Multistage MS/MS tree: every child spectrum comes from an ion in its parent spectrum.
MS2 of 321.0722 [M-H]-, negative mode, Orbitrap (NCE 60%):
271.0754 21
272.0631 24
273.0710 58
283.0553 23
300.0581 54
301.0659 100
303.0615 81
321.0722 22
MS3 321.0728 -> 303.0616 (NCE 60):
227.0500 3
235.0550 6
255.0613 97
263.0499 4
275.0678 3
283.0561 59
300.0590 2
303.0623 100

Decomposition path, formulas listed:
C20H11F2O2- -(H2O)-> C20H9F2O-
{"formula": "C20H12F2O2", "smiles": "Oc1c(F)cc2ccccc2c1-c1c(O)c(F)cc2ccccc12", "name": "(S)-3,3'-Difluoro-[1,1'-binaphthalene]-2,2'-diol"}
